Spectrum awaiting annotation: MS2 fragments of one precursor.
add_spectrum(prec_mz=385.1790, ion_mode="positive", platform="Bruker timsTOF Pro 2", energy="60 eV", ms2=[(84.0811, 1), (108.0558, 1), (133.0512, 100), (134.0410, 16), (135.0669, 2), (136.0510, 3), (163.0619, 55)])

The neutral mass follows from [M+H]+ as 385.1790 - 1.0073 = 384.1717 Da.
Mass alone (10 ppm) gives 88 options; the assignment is C19H21FN6O2, error +1.9 ppm, RDBE 12.
Main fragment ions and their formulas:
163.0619 C7H7N4O+, loss of C12H15FN2O
134.0410 C8H5FN+, loss of C11H17N5O2
133.0512 C6H5N4+, loss of C13H17FN2O2
Cleaved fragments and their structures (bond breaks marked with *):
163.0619 *Cn1cnc2c(cnn2C)c1=O
It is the C19H21FN6O2 compound drawn as Cn1ncc2c(=O)n(CC(=O)N3CCC(Nc4ccccc4F)CC3)cnc21.
